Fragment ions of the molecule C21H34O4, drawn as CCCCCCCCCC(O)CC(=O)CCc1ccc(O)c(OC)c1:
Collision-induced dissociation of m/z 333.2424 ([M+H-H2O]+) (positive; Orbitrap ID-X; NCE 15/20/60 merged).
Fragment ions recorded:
177.091 100 C11H13O2+
145.065 41 C10H9O+
117.070 34 C9H9+
137.060 31 C8H9O2+
162.068 9 C10H10O2+
115.054 8 C9H7+
91.054 6 C7H7+
197.190 6 C13H25O+
